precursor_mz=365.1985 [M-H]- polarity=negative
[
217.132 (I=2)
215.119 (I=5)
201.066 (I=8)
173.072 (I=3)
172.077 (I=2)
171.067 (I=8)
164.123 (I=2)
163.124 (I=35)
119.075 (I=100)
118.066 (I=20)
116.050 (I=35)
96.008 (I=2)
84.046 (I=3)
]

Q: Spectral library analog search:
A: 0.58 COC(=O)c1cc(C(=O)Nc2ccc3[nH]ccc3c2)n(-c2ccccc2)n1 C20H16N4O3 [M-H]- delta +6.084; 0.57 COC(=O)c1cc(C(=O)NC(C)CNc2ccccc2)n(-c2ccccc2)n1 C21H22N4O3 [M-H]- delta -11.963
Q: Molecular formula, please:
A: C21H26N4O2
Q: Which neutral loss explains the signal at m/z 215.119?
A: C8H10N2O
Q: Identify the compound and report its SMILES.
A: Cc1cc(CN(C)C)cc(NC(=O)C2CC(=O)N(C)C2c2cccnc2)c1
Q: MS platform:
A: Bruker timsTOF Pro 2
Q: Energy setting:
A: 60 eV
Q: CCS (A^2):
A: 201.7
